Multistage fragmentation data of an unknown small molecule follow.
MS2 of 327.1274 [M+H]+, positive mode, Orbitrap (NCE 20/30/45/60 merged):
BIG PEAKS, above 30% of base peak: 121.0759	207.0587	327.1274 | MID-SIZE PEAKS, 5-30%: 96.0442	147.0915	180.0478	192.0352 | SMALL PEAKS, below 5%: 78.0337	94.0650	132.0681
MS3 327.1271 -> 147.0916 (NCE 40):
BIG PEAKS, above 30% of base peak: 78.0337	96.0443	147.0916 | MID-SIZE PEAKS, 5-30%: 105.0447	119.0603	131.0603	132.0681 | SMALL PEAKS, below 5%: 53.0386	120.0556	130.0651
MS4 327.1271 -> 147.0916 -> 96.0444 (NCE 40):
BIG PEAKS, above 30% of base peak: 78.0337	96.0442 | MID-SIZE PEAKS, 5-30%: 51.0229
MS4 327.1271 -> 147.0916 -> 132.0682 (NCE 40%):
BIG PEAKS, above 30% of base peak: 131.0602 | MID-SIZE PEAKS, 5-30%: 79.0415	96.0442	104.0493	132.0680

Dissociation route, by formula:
C17H19N4OS+ -(C8H8N2OS)-> C9H11N2+ -(CH3)-> C8H8N2+
1. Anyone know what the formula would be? C17H18N4OS
2. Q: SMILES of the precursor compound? COc1ccc2sc(N3CCN(c4ccccn4)CC3)nc2c1
